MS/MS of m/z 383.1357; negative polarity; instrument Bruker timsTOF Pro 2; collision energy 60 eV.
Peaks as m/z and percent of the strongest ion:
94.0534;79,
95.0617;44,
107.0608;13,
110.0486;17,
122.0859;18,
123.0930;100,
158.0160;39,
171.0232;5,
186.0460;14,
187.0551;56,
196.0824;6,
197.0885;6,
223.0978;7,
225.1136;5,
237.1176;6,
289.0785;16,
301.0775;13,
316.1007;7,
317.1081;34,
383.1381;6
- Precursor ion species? [M-H]-
- Which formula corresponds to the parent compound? C17H22F2N4O2S
- Annotated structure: CCn1nc(C)c(S(=O)(=O)Nc2ccc3c(c2)CN(CC(F)F)C3)c1C
- So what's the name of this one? N-[2-(2,2-difluoroethyl)-2,3-dihydro-1H-isoindol-5-yl]-1-ethyl-3,5-dimethyl-1H-pyrazole-4-sulfonamide
